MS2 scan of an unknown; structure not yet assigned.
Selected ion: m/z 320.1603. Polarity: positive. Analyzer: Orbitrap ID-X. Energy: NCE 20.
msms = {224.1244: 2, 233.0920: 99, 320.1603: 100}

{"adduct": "[M+H]+", "fragments": "233.0920 C12H13N2O3+", "neutral_losses": "C4H9NO (morpholine) to 233.0920", "formula": "C16H21N3O4", "class": "Benzenoids > Benzene and substituted derivatives > Benzoic acids and derivatives", "smiles": "C1COCCN1C(=O)c1cc(N)cc(C(=O)N2CCOCC2)c1"}
